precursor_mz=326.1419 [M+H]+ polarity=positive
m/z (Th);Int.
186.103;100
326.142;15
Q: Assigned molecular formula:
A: C17H16FN5O
Q: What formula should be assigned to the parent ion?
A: C17H17FN5O+
Q: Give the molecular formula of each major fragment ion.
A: 186.103 C11H12N3+
Q: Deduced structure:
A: Cn1c(CCNC(=O)c2ccc(F)cn2)nnc1-c1ccccc1
Q: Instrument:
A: Orbitrap ID-X
Q: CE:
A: NCE 30
